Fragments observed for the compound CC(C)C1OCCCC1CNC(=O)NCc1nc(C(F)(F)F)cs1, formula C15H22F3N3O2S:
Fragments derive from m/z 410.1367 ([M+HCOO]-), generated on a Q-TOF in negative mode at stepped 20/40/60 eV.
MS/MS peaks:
Big peaks [30-100%]	151.9789 364.1313
Mid-size peaks [5-30%]	81.9749 131.9722 321.1245
Small peaks [0-5%]	211.1455 344.1264 410.1361
Collision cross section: 208.6
